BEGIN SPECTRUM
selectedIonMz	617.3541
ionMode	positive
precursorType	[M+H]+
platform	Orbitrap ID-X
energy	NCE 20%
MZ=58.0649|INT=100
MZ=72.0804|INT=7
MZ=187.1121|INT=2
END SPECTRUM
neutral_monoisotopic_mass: 616.3472. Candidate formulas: C32H48N4O8 (-0.6 ppm), C31H54FN2O5PS (-1.1 ppm), C28H55F2N2O6PS (-3.0 ppm), C34H50FN2O5P (+4.4 ppm), C24H53ClN8O6S (-4.7 ppm); 176 CHNOPSFCl formulas within 5 ppm. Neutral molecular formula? C32H48N4O8. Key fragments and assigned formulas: 72.0804 C4H10N+; 58.0649 C3H8N+.
